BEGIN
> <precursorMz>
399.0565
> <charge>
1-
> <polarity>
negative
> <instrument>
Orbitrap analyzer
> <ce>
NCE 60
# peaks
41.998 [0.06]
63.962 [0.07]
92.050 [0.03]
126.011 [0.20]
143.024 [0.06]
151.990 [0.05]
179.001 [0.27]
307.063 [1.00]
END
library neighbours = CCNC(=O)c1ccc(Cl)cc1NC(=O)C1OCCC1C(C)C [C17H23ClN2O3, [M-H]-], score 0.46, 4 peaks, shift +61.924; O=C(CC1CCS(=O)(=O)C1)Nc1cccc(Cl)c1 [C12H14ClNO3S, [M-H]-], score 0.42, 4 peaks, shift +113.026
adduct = [M-H]-
neutral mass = 400.0648
formula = C20H17ClN2O3S
precursor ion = C20H16ClN2O3S-
fragments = 307.063 C18H12ClN2O-; 179.001 C8H4ClN2O-; 126.011 C6H5ClN-
rdbe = 13
smiles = O=C(Nc1ccc(Cl)c(N2CCCS2(=O)=O)c1)c1cccc2ccccc12
